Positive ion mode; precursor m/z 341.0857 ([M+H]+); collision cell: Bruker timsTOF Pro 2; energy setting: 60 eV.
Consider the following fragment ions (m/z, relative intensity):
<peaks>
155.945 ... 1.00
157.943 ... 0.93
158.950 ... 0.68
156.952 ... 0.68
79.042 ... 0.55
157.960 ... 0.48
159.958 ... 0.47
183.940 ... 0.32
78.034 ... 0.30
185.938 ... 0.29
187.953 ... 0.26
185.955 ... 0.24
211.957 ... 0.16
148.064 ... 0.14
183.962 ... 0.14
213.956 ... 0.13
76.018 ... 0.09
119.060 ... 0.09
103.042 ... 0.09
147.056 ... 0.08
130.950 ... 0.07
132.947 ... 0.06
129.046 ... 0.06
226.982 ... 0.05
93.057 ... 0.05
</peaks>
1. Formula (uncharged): C15H21BrN2O2
2. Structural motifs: amide; pyridine; aryl bromide
3. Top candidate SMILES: CC1CCCCC1OCCNC(=O)c1cncc(Br)c1
